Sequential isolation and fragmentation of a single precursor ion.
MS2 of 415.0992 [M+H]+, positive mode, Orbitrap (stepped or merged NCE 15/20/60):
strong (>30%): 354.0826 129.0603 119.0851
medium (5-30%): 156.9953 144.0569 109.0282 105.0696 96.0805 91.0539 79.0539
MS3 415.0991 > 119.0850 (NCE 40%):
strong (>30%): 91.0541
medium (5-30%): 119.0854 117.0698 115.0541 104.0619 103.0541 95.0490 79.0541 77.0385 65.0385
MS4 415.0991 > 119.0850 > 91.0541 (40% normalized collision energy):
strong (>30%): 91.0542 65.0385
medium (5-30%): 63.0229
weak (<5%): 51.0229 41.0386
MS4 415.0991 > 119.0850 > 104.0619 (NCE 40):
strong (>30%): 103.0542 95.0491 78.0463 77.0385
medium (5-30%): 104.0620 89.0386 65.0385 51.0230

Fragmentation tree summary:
C17H23N2O6S2+ -(C8H12N2O6S2)-> C9H11+ -(C2H4)-> C7H7+
C17H23N2O6S2+ -(C8H12N2O6S2)-> C9H11+ -(CH3)-> C8H8+
1. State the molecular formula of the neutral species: C17H22N2O6S2
2. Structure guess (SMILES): CC1(C)SCCN(S(=O)(=O)c2ccc(OCC#CCO)cc2)C1C(=O)NO
3. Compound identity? Apratastat
